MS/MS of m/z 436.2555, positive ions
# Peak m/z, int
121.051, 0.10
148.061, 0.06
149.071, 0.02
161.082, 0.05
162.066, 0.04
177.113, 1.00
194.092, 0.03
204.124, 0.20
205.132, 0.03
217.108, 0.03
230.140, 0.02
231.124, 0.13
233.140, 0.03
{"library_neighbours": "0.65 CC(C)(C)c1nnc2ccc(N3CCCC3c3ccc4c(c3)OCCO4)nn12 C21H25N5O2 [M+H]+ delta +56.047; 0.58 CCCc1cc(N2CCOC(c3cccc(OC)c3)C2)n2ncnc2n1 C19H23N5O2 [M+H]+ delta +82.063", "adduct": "[M+H]+", "formula": "C22H29N9O", "smiles": "CN(C(=O)c1ccc(N2CCCC2)nn1)C1CN(c2ccc3nnc(C(C)(C)C)n3n2)C1", "instrument": "Orbitrap ID-X", "collision_energy": "60% (normalized)"}
